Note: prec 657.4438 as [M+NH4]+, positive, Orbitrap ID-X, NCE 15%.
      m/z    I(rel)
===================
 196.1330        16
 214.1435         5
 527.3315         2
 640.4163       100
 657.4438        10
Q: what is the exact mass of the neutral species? 639.4095
Suggest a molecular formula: C33H57N3O9
Chemical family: Organic acids and derivatives > Peptidomimetics > Depsipeptides
Exam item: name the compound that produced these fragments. Enniatin B
What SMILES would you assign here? CC(C)C1C(=O)OC(C(C)C)C(=O)N(C)C(C(C)C)C(=O)OC(C(C)C)C(=O)N(C)C(C(C)C)C(=O)OC(C(C)C)C(=O)N1C
